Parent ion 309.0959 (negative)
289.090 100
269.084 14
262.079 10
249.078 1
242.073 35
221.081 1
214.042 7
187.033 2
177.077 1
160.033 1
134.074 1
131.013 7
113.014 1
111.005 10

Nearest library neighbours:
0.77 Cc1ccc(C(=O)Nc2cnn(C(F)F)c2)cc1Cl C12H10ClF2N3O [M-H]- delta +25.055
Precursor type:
[M-H]-
neutral_monoisotopic_mass:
310.1041
Formula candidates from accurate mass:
C11H20ClFN4OS (+0.4 ppm), C13H17F3O5 (+1.2 ppm), C14H13F3N4O (-3.1 ppm), C10H17F2N4O3P (+8.2 ppm); 49 CHNOPSFCl formulas within 10 ppm
What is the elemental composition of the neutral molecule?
C14H13F3N4O
Peak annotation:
289.090 C14H11F2N4O-, 269.084 C14H10FN4O-, 262.079 C13H10F2N3O-
Characteristic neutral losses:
FH (hydrogen fluoride) to 289.090
2D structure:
O=C(c1ccc(F)c(F)c1F)N1CCCCC1c1nc[nH]n1
Instrument:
Bruker timsTOF Pro 2
CE:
stepped 20/40/60 eV
Collision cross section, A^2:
174.5
